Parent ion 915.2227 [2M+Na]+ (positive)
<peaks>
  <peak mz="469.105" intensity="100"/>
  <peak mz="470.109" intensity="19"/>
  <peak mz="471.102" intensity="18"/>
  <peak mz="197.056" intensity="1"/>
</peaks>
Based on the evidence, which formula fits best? C23H24Cl2N2O3. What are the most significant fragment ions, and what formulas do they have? 469.105 C23H24Cl2N2NaO3+. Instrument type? Bruker timsTOF Pro 2. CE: 60 eV. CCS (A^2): 283.8.
